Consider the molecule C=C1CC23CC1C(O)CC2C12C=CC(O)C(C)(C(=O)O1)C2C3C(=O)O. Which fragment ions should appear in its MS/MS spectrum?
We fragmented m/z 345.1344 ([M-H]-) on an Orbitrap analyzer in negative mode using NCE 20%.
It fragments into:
227.1072 34
239.1435 999
253.1224 28
257.1539 55
283.1328 54
301.1432 48
345.1322 409
